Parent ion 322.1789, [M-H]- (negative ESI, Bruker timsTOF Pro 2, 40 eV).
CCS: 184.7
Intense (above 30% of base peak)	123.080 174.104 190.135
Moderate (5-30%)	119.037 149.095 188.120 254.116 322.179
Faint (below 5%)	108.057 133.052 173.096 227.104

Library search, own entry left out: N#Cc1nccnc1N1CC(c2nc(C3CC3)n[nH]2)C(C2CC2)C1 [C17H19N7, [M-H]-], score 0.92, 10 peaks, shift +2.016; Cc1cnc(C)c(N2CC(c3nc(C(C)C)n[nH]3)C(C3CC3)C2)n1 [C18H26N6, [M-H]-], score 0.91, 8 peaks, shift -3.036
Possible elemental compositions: C17H21N7 (+1.0 ppm), C16H31ClFNS (+3.7 ppm), C9H22FN9O3 (+9.9 ppm); 24 CHNOPSFCl formulas within 10 ppm
Formula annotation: C17H21N7
Structure, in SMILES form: CC(C)c1n[nH]c(C2CN(c3nccnc3C#N)CC2C2CC2)n1
What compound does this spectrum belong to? 3-[(3R,4R)-3-cyclopropyl-4-[3-(propan-2-yl)-1H-1,2,4-triazol-5-yl]pyrrolidin-1-yl]pyrazine-2-carbonitrile
